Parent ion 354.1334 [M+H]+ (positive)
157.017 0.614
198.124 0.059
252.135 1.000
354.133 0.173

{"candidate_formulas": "C15H20ClN5O3 (+1.9 ppm), C11H24ClF3N3O2P (+4.1 ppm), C18H16FN5O2 (-7.6 ppm); 75 CHNOPSFCl formulas within 10 ppm", "formula": "C15H20ClN5O3", "fragments": "252.135 C12H18N3O3+, 198.124 C9H16N3O2+, 157.017 C6H6ClN2O+", "rdbe": "8", "smiles": "CCn1cc(OC2CN(C(=O)CCn3cc(Cl)cn3)CC2O)cn1", "name": "3-(4-chloro-1H-pyrazol-1-yl)-1-[(3R,4R)-3-[(1-ethyl-1H-pyrazol-4-yl)oxy]-4-hydroxypyrrolidin-1-yl]propan-1-one", "instrument": "Bruker timsTOF Pro 2", "collision_energy": "20 eV", "ccs": "189.3"}
